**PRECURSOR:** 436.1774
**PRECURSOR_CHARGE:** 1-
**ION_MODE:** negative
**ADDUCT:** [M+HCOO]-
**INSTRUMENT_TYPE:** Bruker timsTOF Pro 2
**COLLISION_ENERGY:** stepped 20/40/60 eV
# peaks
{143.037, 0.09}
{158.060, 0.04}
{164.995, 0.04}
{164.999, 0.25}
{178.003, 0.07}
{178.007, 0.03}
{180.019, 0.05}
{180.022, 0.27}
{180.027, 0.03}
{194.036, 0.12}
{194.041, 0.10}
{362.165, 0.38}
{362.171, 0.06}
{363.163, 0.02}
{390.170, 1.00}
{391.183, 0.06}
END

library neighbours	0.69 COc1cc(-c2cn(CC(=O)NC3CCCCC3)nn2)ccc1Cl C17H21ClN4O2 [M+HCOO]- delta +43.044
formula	C19H26ClN5O2
fragments	390.170 C19H25ClN5O2-, 194.036 C11H4N3O-, 180.019 C10H2N3O-
neutral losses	CH2O2 (formic acid from the adduct) to 390.170
name	2-[4-(2-chloro-5-methoxyphenyl)-1H-1,2,3-triazol-1-yl]-N-[1-(propan-2-yl)piperidin-4-yl]acetamide
smiles	COc1ccc(Cl)c(-c2cn(CC(=O)NC3CCN(C(C)C)CC3)nn2)c1
